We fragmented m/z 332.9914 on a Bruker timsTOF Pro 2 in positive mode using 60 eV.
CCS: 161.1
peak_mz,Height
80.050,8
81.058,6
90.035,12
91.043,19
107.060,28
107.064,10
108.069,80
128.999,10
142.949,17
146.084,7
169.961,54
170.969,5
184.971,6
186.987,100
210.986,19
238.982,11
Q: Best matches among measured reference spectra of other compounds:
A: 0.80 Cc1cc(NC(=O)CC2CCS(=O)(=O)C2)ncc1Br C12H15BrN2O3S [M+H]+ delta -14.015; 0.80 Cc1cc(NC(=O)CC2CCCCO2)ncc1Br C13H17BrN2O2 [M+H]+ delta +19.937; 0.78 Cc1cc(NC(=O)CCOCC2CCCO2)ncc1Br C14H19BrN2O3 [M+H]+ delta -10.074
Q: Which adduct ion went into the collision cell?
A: [M+H]+
Q: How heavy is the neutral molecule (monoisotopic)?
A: 331.9830
Q: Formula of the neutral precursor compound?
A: C11H13BrN2O3S
Q: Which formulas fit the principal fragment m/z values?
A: 210.986 C8H8BrN2+, 186.987 C6H8BrN2+, 169.961 C6H5BrN+, 108.069 C6H8N2+, 107.060 C6H7N2+
Q: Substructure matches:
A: amide, sulfone, pyridine, aryl bromide
Q: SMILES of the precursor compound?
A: C1CS(=O)(=O)CC1C(=O)Nc1ncc(C)cc1Br
